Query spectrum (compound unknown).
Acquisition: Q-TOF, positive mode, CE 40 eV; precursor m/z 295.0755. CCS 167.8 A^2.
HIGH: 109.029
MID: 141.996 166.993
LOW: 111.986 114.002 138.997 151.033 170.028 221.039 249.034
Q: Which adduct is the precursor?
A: [M+H]+
Q: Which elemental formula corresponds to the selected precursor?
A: C13H15N2O4S+
Q: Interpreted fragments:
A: 166.993 C6H3N2O2S+; 141.996 C5H4NO2S+; 109.029 C6H5O2+
Q: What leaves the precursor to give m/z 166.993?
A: C7H12O2
Q: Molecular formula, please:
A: C13H14N2O4S
Q: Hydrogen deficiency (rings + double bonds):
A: 8
Q: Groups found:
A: ester, amide, furan, thiazole
Q: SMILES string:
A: CCOC(=O)c1csc(CNC(=O)c2ccc(C)o2)n1
